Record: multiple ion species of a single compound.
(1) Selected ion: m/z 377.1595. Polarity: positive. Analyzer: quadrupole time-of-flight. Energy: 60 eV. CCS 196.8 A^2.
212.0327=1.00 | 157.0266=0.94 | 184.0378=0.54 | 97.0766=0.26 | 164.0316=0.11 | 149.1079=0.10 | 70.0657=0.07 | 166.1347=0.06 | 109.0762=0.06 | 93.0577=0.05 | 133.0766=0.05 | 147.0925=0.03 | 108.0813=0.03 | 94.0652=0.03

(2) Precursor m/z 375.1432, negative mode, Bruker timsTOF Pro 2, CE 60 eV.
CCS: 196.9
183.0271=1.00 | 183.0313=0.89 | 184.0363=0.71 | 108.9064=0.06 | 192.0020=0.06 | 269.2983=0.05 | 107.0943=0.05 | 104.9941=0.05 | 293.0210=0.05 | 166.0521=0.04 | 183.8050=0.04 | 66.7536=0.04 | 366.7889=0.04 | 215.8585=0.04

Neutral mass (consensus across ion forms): 376.1522 from 377.1595 as [M+H]+; 376.1505 from 375.1432 as [M-H]-
1. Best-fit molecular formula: C19H19F3N4O
2. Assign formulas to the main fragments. from the [M+H]+ precursor, 212.0327 C10H5F3NO+; 184.0378 C9H5F3N+; 149.1079 C9H13N2+; 97.0766 C5H9N2+; 70.0657 C4H8N+
3. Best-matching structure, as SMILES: O=C(c1cc2ccc(C(F)(F)F)cc2[nH]1)N1CCCC1c1cn(C)nc1C
